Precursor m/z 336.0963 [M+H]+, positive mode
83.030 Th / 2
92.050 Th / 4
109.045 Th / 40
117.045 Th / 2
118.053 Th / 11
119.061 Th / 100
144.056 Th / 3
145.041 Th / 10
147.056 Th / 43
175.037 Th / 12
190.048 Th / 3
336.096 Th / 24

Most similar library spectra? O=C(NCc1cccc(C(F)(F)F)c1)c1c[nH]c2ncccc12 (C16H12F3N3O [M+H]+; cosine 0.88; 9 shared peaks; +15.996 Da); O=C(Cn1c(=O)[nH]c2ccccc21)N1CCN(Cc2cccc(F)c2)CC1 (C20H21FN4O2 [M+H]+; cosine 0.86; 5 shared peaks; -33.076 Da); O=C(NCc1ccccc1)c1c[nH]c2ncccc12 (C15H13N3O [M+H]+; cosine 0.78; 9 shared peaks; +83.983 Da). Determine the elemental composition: C16H12F3N3O2. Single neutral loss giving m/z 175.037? C8H7N3O. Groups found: amide, benzene ring, pyridine, trifluoromethyl. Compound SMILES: O=C(NCc1ccccc1OC(F)(F)F)c1c[nH]c2ncccc12. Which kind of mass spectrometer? Bruker timsTOF Pro 2. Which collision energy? 40 eV. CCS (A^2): 177.3.
